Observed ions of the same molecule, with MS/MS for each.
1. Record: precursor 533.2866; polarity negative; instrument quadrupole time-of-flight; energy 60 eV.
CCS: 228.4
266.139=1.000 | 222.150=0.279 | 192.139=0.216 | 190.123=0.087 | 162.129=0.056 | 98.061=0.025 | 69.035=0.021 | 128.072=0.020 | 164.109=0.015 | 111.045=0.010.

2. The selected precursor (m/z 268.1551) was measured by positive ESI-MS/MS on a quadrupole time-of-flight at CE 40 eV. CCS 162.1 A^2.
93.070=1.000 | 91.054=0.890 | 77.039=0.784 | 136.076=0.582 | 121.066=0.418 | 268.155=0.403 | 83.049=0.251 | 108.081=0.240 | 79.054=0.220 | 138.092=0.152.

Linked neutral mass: 267.1469 from 533.2866 as [2M-H]-; 267.1478 from 268.1551 as [M+H]+
{"formula": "C14H21NO4", "fragments": "from the [2M-H]- precursor, 266.139 C14H20NO4-, 222.150 C13H20NO2-, 192.139 C12H18NO-, 190.123 C12H16NO-, 162.129 C11H16N-", "name": "6-(3-ethyloxetane-3-carbonyl)-6-azaspiro[2.5]octane-1-carboxylic acid", "smiles": "CCC1(C(=O)N2CCC3(CC2)CC3C(=O)O)COC1"}
